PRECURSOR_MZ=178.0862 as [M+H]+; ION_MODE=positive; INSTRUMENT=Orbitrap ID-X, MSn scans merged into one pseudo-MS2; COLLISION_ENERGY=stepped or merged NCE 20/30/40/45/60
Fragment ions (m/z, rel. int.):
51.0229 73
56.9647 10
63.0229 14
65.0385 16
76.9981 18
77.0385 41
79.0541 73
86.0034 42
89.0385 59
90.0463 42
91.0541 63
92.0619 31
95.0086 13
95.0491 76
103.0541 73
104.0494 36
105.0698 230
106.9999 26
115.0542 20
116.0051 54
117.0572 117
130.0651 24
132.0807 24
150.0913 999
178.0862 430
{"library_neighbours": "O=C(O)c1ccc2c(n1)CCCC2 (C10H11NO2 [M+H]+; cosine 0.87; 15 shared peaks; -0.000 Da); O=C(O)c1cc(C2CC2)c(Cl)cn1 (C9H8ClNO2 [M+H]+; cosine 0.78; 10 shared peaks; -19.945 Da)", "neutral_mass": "177.0790", "formula": "C10H11NO2", "precursor_ion": "C10H12NO2+", "rdbe": "6", "smiles": "O=C(O)c1cc2c(cn1)CCCC2"}
